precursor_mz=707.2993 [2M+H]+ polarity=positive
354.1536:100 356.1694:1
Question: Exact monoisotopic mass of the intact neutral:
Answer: 353.1463
Question: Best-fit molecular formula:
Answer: C16H18F3N5O
Question: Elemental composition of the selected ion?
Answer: C32H37F6N10O2+
Question: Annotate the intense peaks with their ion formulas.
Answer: 354.1536 C16H19F3N5O+
Question: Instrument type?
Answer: Bruker timsTOF Pro 2
Question: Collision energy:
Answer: 20 eV
Question: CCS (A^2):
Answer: 236.8
